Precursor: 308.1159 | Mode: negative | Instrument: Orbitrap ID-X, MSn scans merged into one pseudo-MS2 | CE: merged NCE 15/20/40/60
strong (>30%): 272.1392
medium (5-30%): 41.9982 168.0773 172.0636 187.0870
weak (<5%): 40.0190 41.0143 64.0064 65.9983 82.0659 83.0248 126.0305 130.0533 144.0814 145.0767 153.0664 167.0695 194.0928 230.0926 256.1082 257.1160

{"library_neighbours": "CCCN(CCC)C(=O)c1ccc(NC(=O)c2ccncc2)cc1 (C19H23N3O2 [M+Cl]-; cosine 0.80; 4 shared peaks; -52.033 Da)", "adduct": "[M+Cl]-", "neutral_mass": "273.1477", "formula": "C15H19N3O2", "fragments": "272.1392 C15H18N3O2-, 257.1160 C14H15N3O2-, 168.0773 C7H10N3O2-, 153.0664 C7H9N2O2-, 83.0248 C3H3N2O-, 41.9982 CNO-", "diagnostic_ions": "41.9982 = cyanate", "smiles": "[nH]1c(NC(C)c2ccccc2)cc(=O)n(C(C)C)c1=O", "name": "Mavacamten"}
